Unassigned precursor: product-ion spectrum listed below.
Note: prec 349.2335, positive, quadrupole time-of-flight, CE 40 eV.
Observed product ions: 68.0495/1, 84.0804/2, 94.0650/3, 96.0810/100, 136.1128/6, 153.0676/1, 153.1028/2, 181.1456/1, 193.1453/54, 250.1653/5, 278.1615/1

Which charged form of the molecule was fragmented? [M+H]+. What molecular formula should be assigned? C17H28N6O2. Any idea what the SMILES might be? CCn1cnnc1C1CCN(CC(=O)NCC(=O)N2CCCC2)CC1. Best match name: 2-[4-(4-ethyl-4H-1,2,4-triazol-3-yl)piperidin-1-yl]-N-[2-oxo-2-(pyrrolidin-1-yl)ethyl]acetamide.
